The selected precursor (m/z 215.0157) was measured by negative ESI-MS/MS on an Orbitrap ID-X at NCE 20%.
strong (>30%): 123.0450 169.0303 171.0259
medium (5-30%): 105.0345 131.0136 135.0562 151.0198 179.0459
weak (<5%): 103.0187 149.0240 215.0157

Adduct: [M-H]-
Formula: C9H6F2O4
Smiles: O=C(O)Cc1ccc2c(c1)OC(F)(F)O2
